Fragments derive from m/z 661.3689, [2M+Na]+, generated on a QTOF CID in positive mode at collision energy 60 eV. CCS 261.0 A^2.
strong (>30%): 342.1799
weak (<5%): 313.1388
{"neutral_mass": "319.1896", "formula": "C17H25N3O3", "fragments": "342.1799 C17H25N3NaO3+", "smiles": "CCOc1ccccc1N1CCN(C(=O)CCNC(C)=O)CC1"}
